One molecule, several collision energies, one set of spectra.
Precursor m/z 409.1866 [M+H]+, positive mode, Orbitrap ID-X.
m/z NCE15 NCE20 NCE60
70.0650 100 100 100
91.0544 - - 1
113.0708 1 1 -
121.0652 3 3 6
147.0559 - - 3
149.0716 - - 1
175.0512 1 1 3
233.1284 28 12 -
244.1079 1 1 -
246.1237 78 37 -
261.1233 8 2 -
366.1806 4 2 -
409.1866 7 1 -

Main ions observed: 246.1237 C13H16N3O2+; 233.1284 C13H17N2O2+; 70.0650 C4H8N+
Molecular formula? C22H24N4O4
SMILES: COc1ccc(-c2noc(C3CCCN3C(=O)NCc3cccc(OC)c3)n2)cc1
Compound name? 2-[3-(4-METHOXYPHENYL)-1,2,4-OXADIAZOL-5-YL]-N-[(3-METHOXYPHENYL)METHYL]PYRROLIDINE-1-CARBOXAMIDE
